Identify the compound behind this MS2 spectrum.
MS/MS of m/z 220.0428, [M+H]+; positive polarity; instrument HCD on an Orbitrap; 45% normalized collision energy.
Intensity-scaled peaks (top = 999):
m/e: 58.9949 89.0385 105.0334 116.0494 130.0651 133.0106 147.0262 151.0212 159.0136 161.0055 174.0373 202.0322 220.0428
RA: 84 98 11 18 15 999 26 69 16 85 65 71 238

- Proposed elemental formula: C11H9NO2S
- Connectivity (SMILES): Cc1nc(C(=O)O)c(-c2ccccc2)s1
